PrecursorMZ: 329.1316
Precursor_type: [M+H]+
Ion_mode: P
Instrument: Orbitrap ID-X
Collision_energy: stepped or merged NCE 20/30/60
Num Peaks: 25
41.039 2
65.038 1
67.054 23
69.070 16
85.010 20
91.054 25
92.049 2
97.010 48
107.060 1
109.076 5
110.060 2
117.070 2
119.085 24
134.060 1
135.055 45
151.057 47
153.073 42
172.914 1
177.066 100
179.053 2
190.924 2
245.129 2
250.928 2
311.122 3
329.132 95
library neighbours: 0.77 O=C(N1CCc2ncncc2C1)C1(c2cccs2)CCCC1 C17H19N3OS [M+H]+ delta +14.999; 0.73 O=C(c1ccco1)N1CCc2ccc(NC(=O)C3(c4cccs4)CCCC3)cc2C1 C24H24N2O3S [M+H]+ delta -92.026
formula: C18H20N2O2S
smiles: CC(=O)Nc1cccc(NC(=O)C2(c3cccs3)CCCC2)c1
